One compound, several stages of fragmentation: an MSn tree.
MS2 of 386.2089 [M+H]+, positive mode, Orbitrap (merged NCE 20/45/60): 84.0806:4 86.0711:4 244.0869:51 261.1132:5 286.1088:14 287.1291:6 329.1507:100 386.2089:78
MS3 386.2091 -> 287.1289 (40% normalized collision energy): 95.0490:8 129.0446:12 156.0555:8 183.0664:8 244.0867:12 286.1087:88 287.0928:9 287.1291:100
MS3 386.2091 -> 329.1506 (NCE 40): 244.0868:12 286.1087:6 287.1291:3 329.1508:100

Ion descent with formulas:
C22H24N7+ -(C3H7N)-> C19H17N6+
FORMULA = C22H23N7
SMILES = c1nn(-c2ccccc2)c2nc(N3CCN(C)CC3)nc(Nc3ccccc3)c12
